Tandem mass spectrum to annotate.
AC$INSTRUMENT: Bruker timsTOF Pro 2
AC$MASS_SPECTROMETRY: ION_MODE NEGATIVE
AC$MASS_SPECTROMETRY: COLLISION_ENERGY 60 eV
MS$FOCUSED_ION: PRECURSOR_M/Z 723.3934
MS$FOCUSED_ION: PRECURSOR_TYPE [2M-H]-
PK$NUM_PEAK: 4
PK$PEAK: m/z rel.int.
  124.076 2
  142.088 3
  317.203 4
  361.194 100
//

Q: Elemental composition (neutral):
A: C20H27FN2O3
Q: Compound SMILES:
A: O=C(O)C1CCC(NC(=O)C2CCCN(Cc3cccc(F)c3)C2)CC1
